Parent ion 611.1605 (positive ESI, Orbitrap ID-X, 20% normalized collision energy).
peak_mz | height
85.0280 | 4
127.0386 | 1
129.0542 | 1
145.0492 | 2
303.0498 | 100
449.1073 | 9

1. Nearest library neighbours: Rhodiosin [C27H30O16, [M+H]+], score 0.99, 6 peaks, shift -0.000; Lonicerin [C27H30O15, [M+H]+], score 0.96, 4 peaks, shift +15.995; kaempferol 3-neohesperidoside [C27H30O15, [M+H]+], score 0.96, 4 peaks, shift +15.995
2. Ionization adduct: [M+H]+
3. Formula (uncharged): C27H30O16
4. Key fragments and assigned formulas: 449.1073 C21H21O11+, 303.0498 C15H11O7+, 85.0280 C4H5O2+
5. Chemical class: Phenylpropanoids and polyketides > Flavonoids
6. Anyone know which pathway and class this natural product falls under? Shikimates and Phenylpropanoids > Flavonoids
7. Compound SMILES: CC1OC(Oc2cc(O)c3c(=O)c(OC4OC(CO)C(O)C(O)C4O)c(-c4ccc(O)cc4)oc3c2O)C(O)C(O)C1O
8. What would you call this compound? Sinocrassoside C1
9. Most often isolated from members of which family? Crassulaceae
